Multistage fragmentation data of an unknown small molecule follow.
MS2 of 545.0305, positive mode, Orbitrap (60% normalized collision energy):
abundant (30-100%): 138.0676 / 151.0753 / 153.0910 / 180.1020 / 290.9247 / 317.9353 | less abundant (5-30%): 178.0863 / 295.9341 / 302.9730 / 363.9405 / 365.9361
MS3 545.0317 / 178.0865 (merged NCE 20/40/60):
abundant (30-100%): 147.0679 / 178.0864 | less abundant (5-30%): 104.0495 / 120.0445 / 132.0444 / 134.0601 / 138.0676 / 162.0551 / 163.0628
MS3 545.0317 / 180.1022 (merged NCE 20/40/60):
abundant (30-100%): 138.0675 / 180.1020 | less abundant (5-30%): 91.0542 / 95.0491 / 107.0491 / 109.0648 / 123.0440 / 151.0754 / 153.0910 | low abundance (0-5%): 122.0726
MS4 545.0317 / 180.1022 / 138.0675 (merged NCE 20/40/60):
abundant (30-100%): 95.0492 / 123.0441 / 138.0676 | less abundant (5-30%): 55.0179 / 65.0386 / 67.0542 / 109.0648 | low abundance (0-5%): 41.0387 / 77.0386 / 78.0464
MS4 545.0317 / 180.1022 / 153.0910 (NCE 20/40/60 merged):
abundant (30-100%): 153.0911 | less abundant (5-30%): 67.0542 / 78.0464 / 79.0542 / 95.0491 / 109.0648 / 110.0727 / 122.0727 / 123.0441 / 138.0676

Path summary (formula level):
C23H18Cl2F3N2O4S+, minus C13H6Cl2F3NO2S gives C10H12NO2+
C23H18Cl2F3N2O4S+, minus C13H4Cl2F3NO2S gives C10H14NO2+, minus C2H4N gives C8H10O2+
C23H18Cl2F3N2O4S+, minus C13H4Cl2F3NO2S gives C10H14NO2+, minus CHN gives C9H13O2+
In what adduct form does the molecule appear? [M+H]+
Neutral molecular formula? C23H17Cl2F3N2O4S
Top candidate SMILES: COc1cc2c(cc1OC)CN(C(=O)c1c(Sc3c(Cl)cccc3Cl)cc(C(F)(F)F)[nH]c1=O)C2
